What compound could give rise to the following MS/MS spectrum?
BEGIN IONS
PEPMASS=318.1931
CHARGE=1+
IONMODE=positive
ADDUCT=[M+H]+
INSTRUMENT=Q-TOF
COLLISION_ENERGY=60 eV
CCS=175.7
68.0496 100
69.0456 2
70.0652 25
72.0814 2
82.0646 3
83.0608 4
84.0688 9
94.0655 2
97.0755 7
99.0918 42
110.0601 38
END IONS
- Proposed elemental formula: C16H23N5O2
- Identified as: 1-[(5-cyclopropyl-1,3,4-oxadiazol-2-yl)methyl]-4-[(3,5-dimethyl-1,2-oxazol-4-yl)methyl]piperazine
- Proposed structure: C1CN(Cc2c(C)noc2C)CCN1Cc1nnc(C2CC2)o1
